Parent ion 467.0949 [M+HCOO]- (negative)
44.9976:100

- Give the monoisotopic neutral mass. 422.0970
- Formulas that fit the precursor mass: C19H22N2O5S2 (-0.8 ppm), C12H24Cl2N4O8 (-1.0 ppm), C19H19F5O3S (-1.9 ppm), C24H20Cl2N2O (+3.4 ppm); 129 CHNOPSFCl formulas within 5 ppm
- What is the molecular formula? C19H22N2O5S2
- Ontology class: Organoheterocyclic compounds > Piperidines > Piperidinecarboxylic acids and derivatives
- What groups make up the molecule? ester; amide; methoxy; sulfonamide; benzene ring; piperidine; thiophene
- Suggested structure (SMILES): COC(=O)c1scc(-c2ccc(C)cc2)c1S(=O)(=O)N1CCC(C(N)=O)CC1
- Instrument: Orbitrap ID-X
- Energy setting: 20% (normalized)
